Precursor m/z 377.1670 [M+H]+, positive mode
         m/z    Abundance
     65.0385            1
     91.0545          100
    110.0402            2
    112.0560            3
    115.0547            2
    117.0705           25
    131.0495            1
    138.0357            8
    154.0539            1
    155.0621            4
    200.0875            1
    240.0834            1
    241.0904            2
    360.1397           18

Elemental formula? C23H21FN2O2. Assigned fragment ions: 360.1397 C23H19FNO2+; 155.0621 C7H8FN2O+; 138.0357 C7H5FNO+; 112.0560 C6H7FN+; 91.0545 C7H7+. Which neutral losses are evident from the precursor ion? H3N (ammonia) to 360.1397. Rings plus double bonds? 14. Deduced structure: NC(=O)c1cc(NC(=O)C(Cc2ccccc2)Cc2ccccc2)ccc1F. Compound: 5-(2-benzyl-3-phenylpropanamido)-2-fluorobenzamide. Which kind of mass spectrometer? Bruker timsTOF Pro 2. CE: 40 eV. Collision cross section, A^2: 189.6.
